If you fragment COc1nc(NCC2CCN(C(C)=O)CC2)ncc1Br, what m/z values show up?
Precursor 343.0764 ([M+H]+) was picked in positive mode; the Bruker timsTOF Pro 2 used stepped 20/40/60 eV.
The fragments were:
ABUNDANT | 343.0772 [C13H20BrN4O2+] 98.0969 [C6H12N+]
LESS ABUNDANT | 215.9771 [C6H7BrN3O+] 186.9505 [C5H4BrN2O+] 203.9770 [C5H7BrN3O+]
LOW ABUNDANCE | 301.0668 [C11H18BrN4O+] 140.1073 [C8H14NO+] 284.0397 [C11H15BrN3O+]
